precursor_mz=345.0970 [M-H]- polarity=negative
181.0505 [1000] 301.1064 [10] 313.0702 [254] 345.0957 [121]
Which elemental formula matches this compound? C18H18O7
Which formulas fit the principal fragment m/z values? 313.0702 C17H13O6-, 181.0505 C9H9O4-
Can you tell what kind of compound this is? Benzenoids > Benzene and substituted derivatives > Benzophenones
Name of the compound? Monomethylsulochrin
Annotated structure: COC(=O)c1cc(O)cc(OC)c1C(=O)c1c(O)cc(C)cc1OC
Instrument: Orbitrap ID-X
CE: NCE 15%
